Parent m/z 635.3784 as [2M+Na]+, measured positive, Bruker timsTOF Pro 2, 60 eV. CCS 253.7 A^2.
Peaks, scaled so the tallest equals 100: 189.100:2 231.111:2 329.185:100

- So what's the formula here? C17H26N2O3
- Annotated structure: COc1nc(C)cc(C)c1CNC(=O)CC1(O)CCCCC1
